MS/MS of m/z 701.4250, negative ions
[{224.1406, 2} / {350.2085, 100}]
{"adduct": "[2M-H]-", "formula": "C18H29N3O4", "smiles": "O=C(NCC(CC1CC1)C(=O)O)C1CCCN(C(=O)N2CCCC2)C1", "name": "2-(cyclopropylmethyl)-3-{[1-(pyrrolidine-1-carbonyl)piperidin-3-yl]formamido}propanoic acid", "instrument": "Bruker timsTOF Pro 2", "collision_energy": "40 eV", "ccs": "262.3"}
